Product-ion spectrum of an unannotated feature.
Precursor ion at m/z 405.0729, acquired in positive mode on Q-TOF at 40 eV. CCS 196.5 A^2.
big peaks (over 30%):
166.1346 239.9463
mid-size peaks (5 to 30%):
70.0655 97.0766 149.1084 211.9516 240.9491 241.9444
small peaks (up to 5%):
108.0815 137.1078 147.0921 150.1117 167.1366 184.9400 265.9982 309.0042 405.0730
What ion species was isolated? [M+H]+. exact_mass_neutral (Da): 404.0648. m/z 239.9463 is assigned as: C9H4BrFNO+. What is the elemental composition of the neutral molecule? C18H18BrFN4O. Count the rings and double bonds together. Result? 11. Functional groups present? amide; benzene ring; indole; pyrrolidine; pyrazole; aryl fluoride; aryl bromide. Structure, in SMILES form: Fc1cc(Br)cc2[nH]c(C(=O)N3CCCC3c3cn(C)nc3C)cc12.
